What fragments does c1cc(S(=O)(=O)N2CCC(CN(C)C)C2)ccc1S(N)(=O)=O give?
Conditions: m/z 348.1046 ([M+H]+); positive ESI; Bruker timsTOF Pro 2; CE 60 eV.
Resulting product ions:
75.0238 (100), 138.9855 (61), 156.0123 (50), 82.0659 (38), 184.0183 (31), 108.0451 (23), 109.0292 (18), 74.0158 (16), 68.0503 (8), 84.0815 (8), 83.0735 (6), 107.0133 (5), 80.0504 (5), 92.0500 (4), 110.0967 (4)
